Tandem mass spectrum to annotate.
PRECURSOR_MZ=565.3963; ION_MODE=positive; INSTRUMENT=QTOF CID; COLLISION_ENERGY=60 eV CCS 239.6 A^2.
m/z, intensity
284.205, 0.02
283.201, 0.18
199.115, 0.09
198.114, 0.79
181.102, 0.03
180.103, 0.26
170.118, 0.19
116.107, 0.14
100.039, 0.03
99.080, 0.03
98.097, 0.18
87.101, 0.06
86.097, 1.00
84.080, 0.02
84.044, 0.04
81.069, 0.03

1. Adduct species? [2M+H]+
2. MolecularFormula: C15H26N2O3
3. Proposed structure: CC(C)CN1CC(C(=O)N2CCCC(O)C2C)CC1=O
